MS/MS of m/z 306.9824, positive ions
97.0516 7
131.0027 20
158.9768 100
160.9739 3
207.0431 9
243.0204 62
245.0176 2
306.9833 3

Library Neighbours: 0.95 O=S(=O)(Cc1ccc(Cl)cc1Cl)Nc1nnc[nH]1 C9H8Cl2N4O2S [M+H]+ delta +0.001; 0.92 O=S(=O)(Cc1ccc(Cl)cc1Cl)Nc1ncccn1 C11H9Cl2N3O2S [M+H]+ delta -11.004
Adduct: [M+H]+
Formula: C9H8Cl2N4O2S
Fragments: 158.9768 C7H5Cl2+, 131.0027 C2H3N4OS+
Smiles: O=S(=O)(Cc1c(Cl)cccc1Cl)Nc1nnc[nH]1
Name: 1-(2,6-dichlorophenyl)-N-(4H-1,2,4-triazol-3-yl)methanesulfonamide
Instrument: Bruker timsTOF Pro 2
Collision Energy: 20 eV
Ccs: 157.9
